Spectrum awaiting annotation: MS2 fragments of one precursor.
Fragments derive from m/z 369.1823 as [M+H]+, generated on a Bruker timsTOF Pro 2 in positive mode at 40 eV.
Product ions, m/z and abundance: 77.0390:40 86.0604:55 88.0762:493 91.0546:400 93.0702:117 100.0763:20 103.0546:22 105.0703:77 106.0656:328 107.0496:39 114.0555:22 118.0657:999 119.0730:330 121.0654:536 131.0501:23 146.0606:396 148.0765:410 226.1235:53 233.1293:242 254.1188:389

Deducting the [M+H]+ adduct from the precursor gives 369.1823 - 1.0073 = 368.1750 Da.
Tolerance 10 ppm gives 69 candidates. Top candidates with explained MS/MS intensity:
C18H25FN2O5 +0.7 ppm, 85%
C14H24N8O2S +2.0 ppm, 85%
C19H21FN6O -2.9 ppm, 87%
C21H24N2O4 +3.8 ppm, 93%
C16H22F2N6O2 -6.0 ppm, 92%
Preferred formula C21H24N2O4 -- +3.8 ppm, RDBE 11, strongest fragment support.
Candidate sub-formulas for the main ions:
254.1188 C16H16NO2+, loss of C5H9NO2
148.0765 C9H10NO+, loss of C12H15NO3
146.0606 C9H8NO+, loss of C12H17NO3
121.0654 C8H9O+, loss of C13H16N2O3
118.0657 C8H8N+, loss of C13H17NO4
91.0546 C7H7+, loss of C14H18N2O4; benzyl/tropylium
88.0762 C4H10NO+, loss of C17H15NO3
What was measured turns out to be Cc1cccc(OCC(=O)Nc2ccc(CC(=O)N3CCOCC3)cc2)c1, i.e. C21H24N2O4.
